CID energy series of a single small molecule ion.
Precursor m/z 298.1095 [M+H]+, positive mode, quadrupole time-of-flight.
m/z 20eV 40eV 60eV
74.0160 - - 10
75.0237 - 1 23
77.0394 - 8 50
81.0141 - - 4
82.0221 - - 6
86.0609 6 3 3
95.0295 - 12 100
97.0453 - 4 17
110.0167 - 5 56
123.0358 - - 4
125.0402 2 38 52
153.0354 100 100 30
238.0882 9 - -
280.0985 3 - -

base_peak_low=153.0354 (C8H6FO2+); base_peak_high=95.0295 (C6H4F+)
What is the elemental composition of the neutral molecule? C14H16FNO5. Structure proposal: COc1cc(C(=O)N2CCOCC2CC(=O)O)ccc1F.
